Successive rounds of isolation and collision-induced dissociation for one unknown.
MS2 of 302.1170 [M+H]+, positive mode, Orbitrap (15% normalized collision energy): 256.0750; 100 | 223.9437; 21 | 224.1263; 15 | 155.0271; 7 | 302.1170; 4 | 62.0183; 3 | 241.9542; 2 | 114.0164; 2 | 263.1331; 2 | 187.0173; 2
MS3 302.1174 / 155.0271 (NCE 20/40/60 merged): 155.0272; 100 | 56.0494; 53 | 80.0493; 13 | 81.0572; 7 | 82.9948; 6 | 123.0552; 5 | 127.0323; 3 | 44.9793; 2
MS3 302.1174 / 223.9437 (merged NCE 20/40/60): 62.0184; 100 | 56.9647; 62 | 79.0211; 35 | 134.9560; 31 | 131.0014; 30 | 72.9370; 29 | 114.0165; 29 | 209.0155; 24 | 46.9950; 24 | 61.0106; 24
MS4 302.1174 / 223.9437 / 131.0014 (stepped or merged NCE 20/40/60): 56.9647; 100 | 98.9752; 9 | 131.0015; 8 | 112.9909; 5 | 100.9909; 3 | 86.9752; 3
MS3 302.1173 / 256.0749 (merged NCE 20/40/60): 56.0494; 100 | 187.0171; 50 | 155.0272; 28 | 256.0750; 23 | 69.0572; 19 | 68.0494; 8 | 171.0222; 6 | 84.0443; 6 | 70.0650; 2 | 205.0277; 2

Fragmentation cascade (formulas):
C12H20N3O4S+, minus C2H6O gives C10H14N3O3S+
1. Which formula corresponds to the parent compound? C12H19N3O4S
2. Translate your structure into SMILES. CCOC(=O)c1c(S(=O)(=O)N2CCCC2)nn(C)c1C
